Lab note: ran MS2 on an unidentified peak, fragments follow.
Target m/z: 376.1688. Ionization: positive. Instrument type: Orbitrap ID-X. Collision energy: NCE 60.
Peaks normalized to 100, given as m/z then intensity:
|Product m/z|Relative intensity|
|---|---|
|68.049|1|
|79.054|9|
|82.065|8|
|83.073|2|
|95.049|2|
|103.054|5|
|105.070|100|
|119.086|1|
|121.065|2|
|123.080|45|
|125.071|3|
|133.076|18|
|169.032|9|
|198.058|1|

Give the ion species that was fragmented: [M+H]+
What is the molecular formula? C19H25N3O3S
Annotated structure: Cc1ccc(C)c(S(=O)(=O)N2CCCC(Oc3cc(C)nc(C)n3)C2)c1
